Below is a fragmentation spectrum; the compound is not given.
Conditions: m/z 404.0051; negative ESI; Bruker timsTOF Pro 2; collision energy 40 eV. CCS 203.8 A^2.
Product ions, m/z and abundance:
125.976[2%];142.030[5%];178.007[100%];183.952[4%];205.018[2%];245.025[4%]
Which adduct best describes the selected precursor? [M-H]-. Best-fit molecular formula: C16H12ClN5O2S2. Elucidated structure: c1(Cl)cccc(-n2ccc(=O)c(C(=O)Nc3nnc(SCC=C)s3)n2)c1.
